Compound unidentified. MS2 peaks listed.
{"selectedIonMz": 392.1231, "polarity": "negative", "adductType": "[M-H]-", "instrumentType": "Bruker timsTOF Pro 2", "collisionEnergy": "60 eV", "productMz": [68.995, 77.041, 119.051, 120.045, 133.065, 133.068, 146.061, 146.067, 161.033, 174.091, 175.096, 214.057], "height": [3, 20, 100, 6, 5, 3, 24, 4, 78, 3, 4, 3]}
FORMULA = C19H18F3N3O3
SMILES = O=C(O)c1cccc(C(=O)NC2CCN(c3ccc(C(F)(F)F)cn3)CC2)c1
